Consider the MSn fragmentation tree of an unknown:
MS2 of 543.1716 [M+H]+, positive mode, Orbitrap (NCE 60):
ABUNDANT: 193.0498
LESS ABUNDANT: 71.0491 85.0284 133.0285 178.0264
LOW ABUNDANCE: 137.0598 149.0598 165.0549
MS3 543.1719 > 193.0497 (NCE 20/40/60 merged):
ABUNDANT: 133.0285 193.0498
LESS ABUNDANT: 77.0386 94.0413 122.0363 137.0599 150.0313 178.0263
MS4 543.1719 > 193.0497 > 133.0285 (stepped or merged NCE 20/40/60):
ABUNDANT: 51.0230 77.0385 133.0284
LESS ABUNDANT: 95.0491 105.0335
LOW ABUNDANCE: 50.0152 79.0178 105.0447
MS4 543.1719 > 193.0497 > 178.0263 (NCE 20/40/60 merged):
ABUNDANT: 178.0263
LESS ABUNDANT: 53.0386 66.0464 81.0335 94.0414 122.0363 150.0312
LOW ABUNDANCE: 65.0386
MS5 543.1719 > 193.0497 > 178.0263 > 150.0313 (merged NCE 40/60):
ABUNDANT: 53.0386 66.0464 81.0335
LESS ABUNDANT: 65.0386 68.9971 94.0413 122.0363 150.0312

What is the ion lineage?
C24H31O14+ -(C14H22O10)-> C10H9O4+ -(C2H4O2)-> C8H5O2+
C24H31O14+ -(C14H22O10)-> C10H9O4+ -(CH3)-> C9H6O4+ -(CO)-> C8H6O3+
formula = C24H30O14
class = Coumarin glycosides
smiles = COc1cc2ccc(=O)oc2cc1OC1OC(COC2OC(C)C(O)C(O)C2O)C(O)C(OC(C)=O)C1O
